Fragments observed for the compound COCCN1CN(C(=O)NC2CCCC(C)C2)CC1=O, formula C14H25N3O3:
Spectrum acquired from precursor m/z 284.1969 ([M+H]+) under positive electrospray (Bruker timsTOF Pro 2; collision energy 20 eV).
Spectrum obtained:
88.076 = 30 [C4H10NO+]
113.071 = 52 [C5H9N2O+]
145.097 = 100 [C6H13N2O2+]
197.128 = 21 [C10H17N2O2+]
Collision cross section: 175.0
